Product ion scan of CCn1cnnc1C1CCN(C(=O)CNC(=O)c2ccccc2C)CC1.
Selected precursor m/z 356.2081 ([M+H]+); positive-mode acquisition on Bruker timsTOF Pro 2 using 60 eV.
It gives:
msms <- data.frame(productMz = c(82.0655, 91.0547, 96.0554, 96.0815, 98.0717, 108.0558, 109.0762, 110.0716, 119.0495, 136.0872, 151.0980, 153.1146, 164.1191, 179.1295, 181.1452),
  intensity = c(19, 100, 2, 2, 10, 3, 4, 3, 55, 20, 8, 10, 18, 5, 45),
  ann = c("C5H8N+", "C7H7+", "C4H6N3+", "C6H10N+", "C4H8N3+", "C5H6N3+", "C6H9N2+", "C5H8N3+", "C8H7O+", "C7H10N3+", "C7H11N4+", "C7H13N4+", "C9H14N3+", "C9H15N4+", "C9H17N4+"))
CCS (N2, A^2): 183.3
